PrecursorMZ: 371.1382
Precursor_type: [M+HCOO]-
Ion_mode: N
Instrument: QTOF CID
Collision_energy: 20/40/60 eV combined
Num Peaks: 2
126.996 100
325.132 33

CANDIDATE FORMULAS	C16H23ClN2O3 (+0.8 ppm), C14H25ClF2N2S (+1.5 ppm), C13H23FO8 (+7.1 ppm); 44 CHNOPSFCl formulas within 10 ppm
FORMULA	C16H23ClN2O3
NEUTRAL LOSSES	CH2O2 (formic acid from the adduct) to 325.132
GROUPS	alcohol; urea; benzene ring; piperidine; aryl chloride
SMILES	C1(CO)CCCN(C(=O)NCC(C)Oc2ccc(Cl)cc2)C1
NAME	N-[2-(4-chlorophenoxy)propyl]-3-(hydroxymethyl)piperidine-1-carboxamide
